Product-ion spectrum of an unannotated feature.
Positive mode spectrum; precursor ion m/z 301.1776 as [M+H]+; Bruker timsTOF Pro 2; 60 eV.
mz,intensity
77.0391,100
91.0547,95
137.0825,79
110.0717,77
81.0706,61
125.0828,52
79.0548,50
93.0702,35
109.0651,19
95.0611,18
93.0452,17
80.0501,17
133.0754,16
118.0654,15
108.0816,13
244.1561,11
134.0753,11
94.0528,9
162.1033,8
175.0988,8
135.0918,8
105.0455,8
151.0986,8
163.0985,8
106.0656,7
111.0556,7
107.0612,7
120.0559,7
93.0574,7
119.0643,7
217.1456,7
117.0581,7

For [M+H]+ the neutral molecule weighs 301.1776 - 1.0073 = 300.1703.
22 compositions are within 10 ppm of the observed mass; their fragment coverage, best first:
C15H20N6O +1.5 ppm, 98%
C12H21FN6O2 -2.3 ppm, 97%
C12H24N6OS -9.7 ppm, 97%
Preferred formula C15H20N6O -- +1.5 ppm, RDBE 9, strongest fragment support.
Product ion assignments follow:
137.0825 C6H9N4+, loss of C9H12N2O
125.0828 C5H9N4+, loss of C10H12N2O
110.0717 C5H8N3+, loss of C10H13N3O
91.0547 C7H7+, loss of C8H14N6O
81.0706 C6H9+, loss of C9H12N6O
Fragment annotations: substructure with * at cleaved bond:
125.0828 *N(*)c1nnc(C)c(C)n1
110.0717 *c1nnc(C)c(C)n1
Answer: 3-[(3aR,6aR)-3a-(5-methyl-1,3,4-oxadiazol-2-yl)-octahydrocyclopenta[c]pyrrol-2-yl]-5,6-dimethyl-1,2,4-triazine; C15H20N6O; Cc1nnc(C23CCCC2CN(c2nnc(C)c(C)n2)C3)o1
Isomeric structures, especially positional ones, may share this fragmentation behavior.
